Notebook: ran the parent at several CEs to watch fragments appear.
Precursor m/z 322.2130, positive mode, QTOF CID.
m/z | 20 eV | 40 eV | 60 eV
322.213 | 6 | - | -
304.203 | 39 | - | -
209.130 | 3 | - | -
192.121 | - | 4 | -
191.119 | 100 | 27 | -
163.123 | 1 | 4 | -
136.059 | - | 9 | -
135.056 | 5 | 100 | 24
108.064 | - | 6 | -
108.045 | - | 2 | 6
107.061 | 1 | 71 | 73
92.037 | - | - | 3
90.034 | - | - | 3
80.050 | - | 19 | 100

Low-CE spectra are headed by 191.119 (C11H15N2O+); high-CE spectra are headed by 80.050 (C5H6N+).
ADDUCT: [M+H]+
FRAGMENTS: 304.203 C17H26N3O2+; 191.119 C11H15N2O+; 135.056 C7H7N2O+; 107.061 C6H7N2+; 80.050 C5H6N+
FORMULA: C17H27N3O3
SMILES: CCC(C)n1ncc(C(=O)NCC2(O)CCOCC2)c1C1CC1
